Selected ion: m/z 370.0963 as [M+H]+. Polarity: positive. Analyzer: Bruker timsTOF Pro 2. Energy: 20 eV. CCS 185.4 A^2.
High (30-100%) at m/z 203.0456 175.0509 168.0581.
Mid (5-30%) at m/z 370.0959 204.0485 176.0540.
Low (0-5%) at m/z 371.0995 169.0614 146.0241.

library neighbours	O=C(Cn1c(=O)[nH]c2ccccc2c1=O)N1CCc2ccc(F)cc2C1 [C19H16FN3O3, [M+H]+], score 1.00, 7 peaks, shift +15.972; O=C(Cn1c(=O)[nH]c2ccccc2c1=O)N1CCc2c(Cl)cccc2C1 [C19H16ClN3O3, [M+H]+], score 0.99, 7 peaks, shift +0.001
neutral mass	369.0880
candidate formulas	C9H16F5N5O3S (-1.0 ppm), C9H17ClFN9O2S (-2.2 ppm), C19H16ClN3O3 (+2.7 ppm), C14H17Cl2N7O (+5.0 ppm), C9H19F4N5O2S2 (-7.1 ppm); 129 CHNOPSFCl formulas within 10 ppm
formula	C19H16ClN3O3
fragments	203.0456 C10H7N2O3+; 175.0509 C9H7N2O2+; 168.0581 C9H11ClN+; 146.0241 C8H4NO2+
rdbe	13
smiles	O=C(Cn1c(=O)[nH]c2ccccc2c1=O)N1CCc2ccc(Cl)cc2C1
name	3-[2-(7-chloro-1,2,3,4-tetrahydroisoquinolin-2-yl)-2-oxoethyl]-1,2,3,4-tetrahydroquinazoline-2,4-dione
